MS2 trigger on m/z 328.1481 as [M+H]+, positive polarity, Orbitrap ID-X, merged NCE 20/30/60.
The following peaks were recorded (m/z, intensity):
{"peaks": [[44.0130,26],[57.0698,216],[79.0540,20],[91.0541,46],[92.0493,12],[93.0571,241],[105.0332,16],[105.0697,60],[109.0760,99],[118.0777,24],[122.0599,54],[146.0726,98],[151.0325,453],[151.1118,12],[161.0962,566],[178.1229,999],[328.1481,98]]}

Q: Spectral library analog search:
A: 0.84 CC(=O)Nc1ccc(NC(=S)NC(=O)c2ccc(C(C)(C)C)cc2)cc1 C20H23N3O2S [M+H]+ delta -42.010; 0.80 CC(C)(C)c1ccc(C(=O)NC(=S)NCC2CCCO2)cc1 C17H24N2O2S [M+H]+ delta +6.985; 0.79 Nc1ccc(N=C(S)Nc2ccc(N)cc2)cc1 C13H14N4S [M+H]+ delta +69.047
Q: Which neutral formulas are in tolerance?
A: C18H21N3OS (+0.9 ppm), C17H23ClFNO2 (+2.1 ppm), C8H19F2N9OS (+2.1 ppm), C16H23FNO3P (+2.6 ppm), C12H24Cl2FN5 (+4.7 ppm); 21 CHNOPSFCl formulas within 5 ppm
Q: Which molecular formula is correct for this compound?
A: C18H21N3OS
Q: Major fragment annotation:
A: 178.1229 C11H16NO+; 161.0962 C11H13O+; 151.0325 C7H7N2S+; 93.0571 C6H7N+; 57.0698 C4H9+
Q: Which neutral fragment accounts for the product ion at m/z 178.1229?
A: C7H6N2S
Q: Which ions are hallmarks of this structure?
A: 57.0698 = butyl cation
Q: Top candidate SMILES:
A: CC(C)(C)c1ccc(C(=O)NC(=S)Nc2ccc(N)cc2)cc1
Q: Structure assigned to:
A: Tenovin-3
